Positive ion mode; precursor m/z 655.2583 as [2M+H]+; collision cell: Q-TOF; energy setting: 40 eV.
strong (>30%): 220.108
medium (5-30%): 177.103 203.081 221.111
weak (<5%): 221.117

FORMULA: C14H21N3O4S
RDBE: 6
SMILES: CC(Nc1ccc(CS(=O)(=O)C(C)C)cc1)C(=O)NC(N)=O
